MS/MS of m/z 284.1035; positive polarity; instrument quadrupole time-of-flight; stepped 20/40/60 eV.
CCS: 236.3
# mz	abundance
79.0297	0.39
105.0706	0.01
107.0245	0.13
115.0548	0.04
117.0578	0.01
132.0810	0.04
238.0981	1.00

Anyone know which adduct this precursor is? [M+H]+. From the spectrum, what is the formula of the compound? C15H13N3O3. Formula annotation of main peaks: 238.0981 C14H12N3O+, 132.0810 C9H10N+, 115.0548 C9H7+, 107.0245 C5H3N2O+, 79.0297 C4H3N2+. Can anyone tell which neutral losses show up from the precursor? CH2O2 (formic acid (or H2O + CO)) to 238.0981. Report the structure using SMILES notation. c12ccccc1CCN(C(=O)c1cnccn1)C2C(=O)O.
